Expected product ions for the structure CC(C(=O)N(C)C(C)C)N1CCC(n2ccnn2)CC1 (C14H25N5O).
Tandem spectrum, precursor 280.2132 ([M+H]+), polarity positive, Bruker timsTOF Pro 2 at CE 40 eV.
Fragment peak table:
68.0494:77|69.0575:253|72.0808:51|81.0705:118|82.0655:170|83.0733:56|84.0809:66|86.0966:301|94.0658:45|96.0816:947|98.0972:82|100.1134:124|108.0813:51|110.0971:996|111.1051:999|112.1137:30|123.0923:61|126.0921:47|151.1234:84|179.1298:602
Ion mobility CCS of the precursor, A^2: 170.0
